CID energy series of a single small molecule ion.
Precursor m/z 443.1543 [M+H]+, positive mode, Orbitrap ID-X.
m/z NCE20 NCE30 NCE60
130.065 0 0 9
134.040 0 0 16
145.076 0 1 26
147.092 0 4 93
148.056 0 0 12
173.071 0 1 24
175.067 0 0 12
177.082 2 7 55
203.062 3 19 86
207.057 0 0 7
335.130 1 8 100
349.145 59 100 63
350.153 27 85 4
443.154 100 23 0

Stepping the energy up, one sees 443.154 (C22H24FN4O3S+) lose its lead to 335.130 (C19H16FN4O+).
Q: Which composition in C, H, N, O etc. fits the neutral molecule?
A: C22H23FN4O3S
Q: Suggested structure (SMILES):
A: CCS(=O)(=O)N1CCCc2cc(NC(=O)c3cc(-c4ccc(F)cc4)nn3C)ccc21
